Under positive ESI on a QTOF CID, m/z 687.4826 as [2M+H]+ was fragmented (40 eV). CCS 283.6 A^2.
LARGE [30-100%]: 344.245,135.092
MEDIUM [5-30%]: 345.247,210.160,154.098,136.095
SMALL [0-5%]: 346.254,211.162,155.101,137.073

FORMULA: C19H29N5O
FRAGMENTS: 344.245 C19H30N5O+; 210.160 C11H20N3O+; 154.098 C7H12N3O+; 135.092 C8H11N2+
RDBE: 8
SMILES: CC(C)c1cc(C(=O)NC2CCCc3c2cnn3C)nn1C(C)(C)C
